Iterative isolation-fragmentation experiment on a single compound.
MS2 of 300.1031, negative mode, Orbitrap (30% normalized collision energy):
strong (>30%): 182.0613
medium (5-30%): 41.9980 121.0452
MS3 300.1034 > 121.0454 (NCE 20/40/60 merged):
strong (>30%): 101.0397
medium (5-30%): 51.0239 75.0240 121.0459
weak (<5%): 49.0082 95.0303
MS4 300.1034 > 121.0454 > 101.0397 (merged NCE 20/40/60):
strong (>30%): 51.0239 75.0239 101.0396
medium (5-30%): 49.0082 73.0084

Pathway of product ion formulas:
C17H15FNO3- -(C9H9NO3)-> C8H6F- -(FH)-> C8H5-
Adduct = [M-H]-
Formula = C17H16FNO3
Smiles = O=C(O)CC(NC(=O)Cc1ccccc1)c1cccc(F)c1
